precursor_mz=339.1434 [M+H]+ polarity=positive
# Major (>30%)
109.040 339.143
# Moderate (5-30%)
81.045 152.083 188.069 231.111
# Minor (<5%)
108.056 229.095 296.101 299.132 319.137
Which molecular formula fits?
C16H17F3N4O
MS2 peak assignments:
231.111 C11H14F3N2+; 188.069 C9H9F3N+; 152.083 C7H10N3O+; 109.040 C5H5N2O+; 81.045 C4H5N2+
Propose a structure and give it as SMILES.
c1nc(C)[nH]c1C(=O)N1CCN(c2cccc(C(F)(F)F)c2)CC1
Which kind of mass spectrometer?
Bruker timsTOF Pro 2
Collision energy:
stepped 20/40/60 eV
CCS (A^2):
178.7
